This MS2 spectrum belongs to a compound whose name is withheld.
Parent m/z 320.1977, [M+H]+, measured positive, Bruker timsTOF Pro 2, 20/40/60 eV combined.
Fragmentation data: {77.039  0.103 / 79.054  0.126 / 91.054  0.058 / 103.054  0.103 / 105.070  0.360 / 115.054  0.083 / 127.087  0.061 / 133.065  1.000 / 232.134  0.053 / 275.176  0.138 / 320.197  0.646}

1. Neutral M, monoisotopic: 319.1896
2. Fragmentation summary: 275.176 C16H23N2O2+; 133.065 C9H9O+; 105.070 C8H9+; 79.054 C6H7+; 77.039 C6H5+
3. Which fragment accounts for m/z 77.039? C6H5+
4. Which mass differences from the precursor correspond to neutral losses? CH3NO (formamide (or NH3 + CO)) to 275.176
5. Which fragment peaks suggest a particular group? 91.054 = benzyl/tropylium; 77.039 = phenyl
6. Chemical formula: C17H25N3O3
7. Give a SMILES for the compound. CCc1ccccc1C(=O)N1CCOC(CN(C)CC(N)=O)C1
